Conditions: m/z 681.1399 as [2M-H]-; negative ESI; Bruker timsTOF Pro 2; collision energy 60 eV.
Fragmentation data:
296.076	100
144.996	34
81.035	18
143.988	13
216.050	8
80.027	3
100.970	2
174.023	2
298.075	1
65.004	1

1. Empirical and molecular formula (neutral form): C15H16FNO5S
2. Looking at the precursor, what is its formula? C30H31F2N2O10S2-
3. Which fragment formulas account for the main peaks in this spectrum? 296.076 C14H15FNO3S-; 216.050 C9H11FNO2S-; 144.996 C5H5O3S-; 80.027 C5H4O-
4. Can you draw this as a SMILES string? o1c(C(=O)O)cc(S(=O)(=O)N(C)C(C)c2ccc(F)cc2)c1C
